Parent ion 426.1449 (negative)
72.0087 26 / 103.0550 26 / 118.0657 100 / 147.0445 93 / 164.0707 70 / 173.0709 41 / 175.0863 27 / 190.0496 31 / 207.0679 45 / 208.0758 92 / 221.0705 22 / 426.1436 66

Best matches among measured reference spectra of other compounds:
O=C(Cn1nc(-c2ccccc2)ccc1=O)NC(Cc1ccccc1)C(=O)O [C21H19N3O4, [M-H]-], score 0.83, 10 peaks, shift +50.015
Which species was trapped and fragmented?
[M-H]-
Formula:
C25H21N3O4
Moieties:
carboxylic acid; amide; benzene ring
Candidate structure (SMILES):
O=C(Cn1nc(-c2cccc3ccccc23)ccc1=O)NC(Cc1ccccc1)C(=O)O
MS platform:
Orbitrap ID-X, MSn scans merged into one pseudo-MS2
CE:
merged NCE 20/30/40/60
